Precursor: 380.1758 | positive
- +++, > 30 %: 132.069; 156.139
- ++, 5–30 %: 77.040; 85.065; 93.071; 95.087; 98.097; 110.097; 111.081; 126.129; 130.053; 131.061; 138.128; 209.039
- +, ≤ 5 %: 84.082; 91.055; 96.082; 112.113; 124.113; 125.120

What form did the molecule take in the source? [M+H]+
So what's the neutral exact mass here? 379.1678
Empirical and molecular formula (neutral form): C17H25N5O3S
Which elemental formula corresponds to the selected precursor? C17H26N5O3S+
Is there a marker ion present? 84.082 = tetrahydropyridinium (piperidine type)
Structure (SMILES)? CCC1(CO)CCCN(Cc2nnnn2-c2ccc(S(C)(=O)=O)cc2)C1
Instrument: Bruker timsTOF Pro 2
Energy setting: 60 eV
CCS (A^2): 192.7
